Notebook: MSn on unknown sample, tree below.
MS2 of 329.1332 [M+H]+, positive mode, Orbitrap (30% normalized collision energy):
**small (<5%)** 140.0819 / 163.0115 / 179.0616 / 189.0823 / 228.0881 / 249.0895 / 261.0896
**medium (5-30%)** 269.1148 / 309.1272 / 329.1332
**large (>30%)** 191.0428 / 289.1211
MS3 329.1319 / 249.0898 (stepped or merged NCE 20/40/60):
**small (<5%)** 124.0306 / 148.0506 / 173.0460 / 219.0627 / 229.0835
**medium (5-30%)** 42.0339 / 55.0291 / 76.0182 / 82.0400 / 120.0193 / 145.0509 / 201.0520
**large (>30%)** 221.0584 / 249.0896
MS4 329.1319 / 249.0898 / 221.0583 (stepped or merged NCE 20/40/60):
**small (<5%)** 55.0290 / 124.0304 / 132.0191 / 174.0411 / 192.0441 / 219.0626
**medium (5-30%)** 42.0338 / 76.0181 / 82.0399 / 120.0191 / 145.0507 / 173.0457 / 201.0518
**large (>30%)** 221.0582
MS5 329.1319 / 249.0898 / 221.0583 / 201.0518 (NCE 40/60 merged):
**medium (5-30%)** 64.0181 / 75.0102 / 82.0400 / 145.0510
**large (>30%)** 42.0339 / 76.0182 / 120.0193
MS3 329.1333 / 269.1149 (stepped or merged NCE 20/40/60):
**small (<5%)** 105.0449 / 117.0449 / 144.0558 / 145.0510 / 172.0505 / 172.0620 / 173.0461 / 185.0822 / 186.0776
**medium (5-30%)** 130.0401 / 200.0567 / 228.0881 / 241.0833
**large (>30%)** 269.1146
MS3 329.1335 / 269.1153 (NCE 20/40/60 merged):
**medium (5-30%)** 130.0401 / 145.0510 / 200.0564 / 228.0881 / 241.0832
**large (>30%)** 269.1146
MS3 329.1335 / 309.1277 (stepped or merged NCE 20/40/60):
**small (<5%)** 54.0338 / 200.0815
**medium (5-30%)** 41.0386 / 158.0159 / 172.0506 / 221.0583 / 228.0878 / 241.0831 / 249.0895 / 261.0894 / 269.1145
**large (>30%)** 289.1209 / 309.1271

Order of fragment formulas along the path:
C13H16F3N6O+, minus C3H6F2 gives C10H10FN6O+, minus C2H4 gives C8H6FN6O+, minus FH gives C8H5N6O+
C13H16F3N6O+, minus F3H3 gives C13H13N6O+
C13H16F3N6O+, minus F3H3 gives C13H13N6O+
C13H16F3N6O+, minus FH gives C13H15F2N6O+
formula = C13H15F3N6O
smiles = CCn1cc(C(=O)Nc2nnc(C)n2C2CC2)c(C(F)(F)F)n1
name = N-(4-cyclopropyl-5-methyl-4H-1,2,4-triazol-3-yl)-1-ethyl-3-(trifluoromethyl)-1H-pyrazole-4-carboxamide
